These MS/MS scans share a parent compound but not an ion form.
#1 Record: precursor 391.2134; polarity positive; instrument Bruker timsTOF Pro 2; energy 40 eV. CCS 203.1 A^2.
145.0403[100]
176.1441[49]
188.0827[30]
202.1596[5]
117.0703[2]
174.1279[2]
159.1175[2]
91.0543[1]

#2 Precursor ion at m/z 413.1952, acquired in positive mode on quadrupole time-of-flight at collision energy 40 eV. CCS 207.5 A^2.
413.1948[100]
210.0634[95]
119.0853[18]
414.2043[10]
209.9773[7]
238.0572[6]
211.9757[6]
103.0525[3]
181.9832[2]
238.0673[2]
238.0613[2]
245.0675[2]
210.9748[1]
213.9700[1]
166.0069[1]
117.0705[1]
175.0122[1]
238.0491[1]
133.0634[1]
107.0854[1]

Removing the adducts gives 390.2061 from 391.2134 as [M+H]+; 390.2060 from 413.1952 as [M+Na]+.
1. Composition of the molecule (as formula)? C23H26N4O2
2. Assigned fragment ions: from the [M+Na]+ precursor, 238.0572 C11H9N3NaO2+; 210.0634 C10H9N3NaO+; 119.0853 C9H11+
3. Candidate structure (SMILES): C(=O)(NC(C)C(=O)N1CC(c2ccccc2)C(C)(C)C1)c1[nH]nc2ccccc12
